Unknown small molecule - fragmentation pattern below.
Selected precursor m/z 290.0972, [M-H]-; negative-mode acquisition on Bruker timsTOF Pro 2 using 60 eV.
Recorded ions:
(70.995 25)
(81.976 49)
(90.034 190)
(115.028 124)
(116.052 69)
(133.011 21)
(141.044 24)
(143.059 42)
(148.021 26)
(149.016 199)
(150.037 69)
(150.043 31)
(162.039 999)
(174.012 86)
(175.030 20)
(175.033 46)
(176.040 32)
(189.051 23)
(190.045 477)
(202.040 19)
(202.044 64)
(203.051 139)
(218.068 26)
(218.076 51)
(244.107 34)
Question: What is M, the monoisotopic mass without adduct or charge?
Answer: 291.1041
Question: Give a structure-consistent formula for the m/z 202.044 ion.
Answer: C10H8N3S-
Question: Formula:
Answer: C14H17N3O2S
Question: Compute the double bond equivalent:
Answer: 8
Question: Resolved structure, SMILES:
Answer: C(C)(Nc1nc(C)nc2sc3c(c12)CCCC3)C(=O)O
